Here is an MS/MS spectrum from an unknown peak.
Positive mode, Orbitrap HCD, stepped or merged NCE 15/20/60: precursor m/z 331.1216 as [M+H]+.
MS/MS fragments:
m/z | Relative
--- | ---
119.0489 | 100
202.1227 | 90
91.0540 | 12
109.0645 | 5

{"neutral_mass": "330.1135", "precursor_ion": "C18H20ClN2O2+", "formula": "C18H19ClN2O2", "smiles": "Cc1ccccc1C(=O)N1CCCC(Oc2ccncc2Cl)C1"}
